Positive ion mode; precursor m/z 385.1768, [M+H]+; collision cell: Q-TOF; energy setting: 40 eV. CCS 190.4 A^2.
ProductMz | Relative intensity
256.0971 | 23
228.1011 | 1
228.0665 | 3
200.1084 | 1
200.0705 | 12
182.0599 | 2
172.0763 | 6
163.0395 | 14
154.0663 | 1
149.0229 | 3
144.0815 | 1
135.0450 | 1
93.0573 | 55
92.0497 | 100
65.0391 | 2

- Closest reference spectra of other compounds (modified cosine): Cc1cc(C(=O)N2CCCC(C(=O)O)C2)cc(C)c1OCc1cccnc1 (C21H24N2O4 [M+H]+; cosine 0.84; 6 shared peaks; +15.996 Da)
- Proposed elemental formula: C21H24N2O5
- Key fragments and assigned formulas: 256.0971 C15H14NO3+, 228.0665 C13H10NO3+, 200.0705 C12H10NO2+, 172.0763 C11H10NO+, 163.0395 C9H7O3+, 93.0573 C6H7N+, 92.0497 C6H6N+
- Please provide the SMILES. CCOc1cc(C(=O)N2CCC(C(=O)O)CC2)ccc1OCc1cccnc1
